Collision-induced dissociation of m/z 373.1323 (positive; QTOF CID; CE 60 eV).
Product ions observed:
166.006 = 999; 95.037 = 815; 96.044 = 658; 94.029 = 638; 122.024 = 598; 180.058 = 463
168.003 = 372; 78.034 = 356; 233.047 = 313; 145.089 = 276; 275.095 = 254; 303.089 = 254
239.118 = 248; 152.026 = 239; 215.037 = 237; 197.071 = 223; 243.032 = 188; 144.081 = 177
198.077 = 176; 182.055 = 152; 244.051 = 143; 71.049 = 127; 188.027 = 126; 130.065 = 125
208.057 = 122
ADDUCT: [M+H]+
NEUTRAL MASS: 372.1241
PRECURSOR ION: C20H22ClN2O3+
FORMULA: C20H21ClN2O3
RDBE: 11
SMILES: O=C(c1ccnc(OC2CCOC2)c1)N1CCCCc2c(Cl)cccc21
